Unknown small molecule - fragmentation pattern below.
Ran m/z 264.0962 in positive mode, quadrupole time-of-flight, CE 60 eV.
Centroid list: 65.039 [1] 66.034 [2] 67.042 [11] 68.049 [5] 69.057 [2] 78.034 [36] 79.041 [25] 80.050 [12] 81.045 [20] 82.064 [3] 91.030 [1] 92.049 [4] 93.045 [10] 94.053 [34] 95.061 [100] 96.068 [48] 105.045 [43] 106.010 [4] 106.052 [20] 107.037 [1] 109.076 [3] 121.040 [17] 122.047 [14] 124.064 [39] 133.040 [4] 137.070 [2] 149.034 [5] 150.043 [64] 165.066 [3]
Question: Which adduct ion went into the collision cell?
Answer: [M+H]+
Question: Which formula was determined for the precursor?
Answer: C10H13F3N3O2+
Question: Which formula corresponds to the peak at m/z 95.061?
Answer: C5H7N2+
Question: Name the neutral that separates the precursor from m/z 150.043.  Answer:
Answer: C3H7F3N
Question: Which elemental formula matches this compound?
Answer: C10H12F3N3O2
Question: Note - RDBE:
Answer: 5
Question: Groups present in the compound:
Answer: methoxy; urea; pyridine; trifluoromethyl
Question: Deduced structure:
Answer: COc1ncc(C)cc1NC(=O)NCC(F)(F)F
